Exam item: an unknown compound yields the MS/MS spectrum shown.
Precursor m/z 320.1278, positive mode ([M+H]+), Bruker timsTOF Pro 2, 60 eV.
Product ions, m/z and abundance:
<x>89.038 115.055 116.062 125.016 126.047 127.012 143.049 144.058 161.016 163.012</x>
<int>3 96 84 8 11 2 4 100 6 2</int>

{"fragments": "126.047 C10H6+, 116.062 C9H8+, 115.055 C9H7+", "diagnostic_ions": "125.016 = chlorobenzyl", "formula": "C15H18ClN5O", "smiles": "CCCC(NC(=O)C1CC1c1cccc(Cl)c1)c1nnn[nH]1"}
